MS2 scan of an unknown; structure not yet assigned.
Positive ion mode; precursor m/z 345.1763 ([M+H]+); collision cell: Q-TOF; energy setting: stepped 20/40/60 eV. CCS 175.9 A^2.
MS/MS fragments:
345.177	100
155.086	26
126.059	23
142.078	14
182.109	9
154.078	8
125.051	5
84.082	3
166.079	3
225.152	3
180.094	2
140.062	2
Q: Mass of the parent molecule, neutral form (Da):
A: 344.1682
Q: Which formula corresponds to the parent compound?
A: C15H25FN4O2S
Q: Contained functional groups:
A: aniline nitrogen, sulfonamide, pyrrolidine, pyrimidine, aryl fluoride
Q: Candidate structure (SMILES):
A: CCCCS(=O)(=O)N1CCC(CNc2ncnc(CC)c2F)C1
Q: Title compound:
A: N-{[1-(butane-1-sulfonyl)pyrrolidin-3-yl]methyl}-6-ethyl-5-fluoropyrimidin-4-amine
